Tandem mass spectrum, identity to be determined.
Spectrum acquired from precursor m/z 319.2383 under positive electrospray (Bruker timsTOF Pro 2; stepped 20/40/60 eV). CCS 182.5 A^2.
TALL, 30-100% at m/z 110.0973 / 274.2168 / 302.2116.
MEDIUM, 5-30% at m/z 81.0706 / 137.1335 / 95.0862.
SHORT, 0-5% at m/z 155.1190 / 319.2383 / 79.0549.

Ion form [M+H]+; neutral M computed as 319.2383 - 1.0073 = 318.2310.
With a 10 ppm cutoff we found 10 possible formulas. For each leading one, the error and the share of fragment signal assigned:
C19H30N2O2 +0.9 ppm, 100%
C16H31FN2O3 -2.7 ppm, 99%
C12H27FN8O +5.8 ppm, 100%
Tie-break: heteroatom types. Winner C19H30N2O2 (+0.9 ppm, RDBE 6); runner-up C12H27FN8O needs more element kinds.
Key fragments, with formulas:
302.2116 C19H28NO2+, loss of ammonia (H3N)
274.2168 C18H28NO+, loss of formamide (or NH3 + CO) (CH3NO)
155.1190 C8H15N2O+, loss of C11H16O
137.1335 C10H17+, loss of C9H14N2O2
110.0973 C7H12N+, loss of C12H19NO2
95.0862 C7H11+, loss of C12H20N2O2
81.0706 C6H9+, loss of C13H22N2O2
The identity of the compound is NC(=O)C1C2CCCC2CN1C(=O)C1CCC2CCCCC2C1, formula C19H30N2O2.
